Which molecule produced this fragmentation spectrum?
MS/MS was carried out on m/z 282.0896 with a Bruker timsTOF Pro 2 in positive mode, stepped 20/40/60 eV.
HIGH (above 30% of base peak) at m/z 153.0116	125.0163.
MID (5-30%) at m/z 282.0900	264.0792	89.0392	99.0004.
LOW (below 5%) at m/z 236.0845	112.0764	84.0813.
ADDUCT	[M+H]+
NEUTRAL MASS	281.0819
PRECURSOR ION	C14H17ClNO3+
DIAGNOSTIC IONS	125.0163 = chlorobenzyl
FORMULA	C14H16ClNO3
GROUPS	carboxylic acid, amide, benzene ring, piperidine, aryl chloride
SMILES	Cc1ccc(C(=O)N2CCCC(C(=O)O)C2)cc1Cl
